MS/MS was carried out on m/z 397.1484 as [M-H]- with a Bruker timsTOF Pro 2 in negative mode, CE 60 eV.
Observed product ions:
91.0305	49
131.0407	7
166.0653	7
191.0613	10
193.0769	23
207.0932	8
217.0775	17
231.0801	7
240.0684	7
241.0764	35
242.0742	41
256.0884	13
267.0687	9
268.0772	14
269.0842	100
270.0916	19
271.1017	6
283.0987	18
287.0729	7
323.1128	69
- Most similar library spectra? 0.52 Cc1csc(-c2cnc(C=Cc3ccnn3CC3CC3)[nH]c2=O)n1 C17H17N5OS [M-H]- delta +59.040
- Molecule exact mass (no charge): 398.1554
- Determine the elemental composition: C21H20F2N4O2
- Major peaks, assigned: 323.1128 C18H13F2N4-; 193.0769 C13H9N2-; 91.0305 C5H3N2-
- Compound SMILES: CCN1CC(=Cc2cn(C)nc2C(F)F)c2nc3ccccc3c(C(=O)O)c2C1
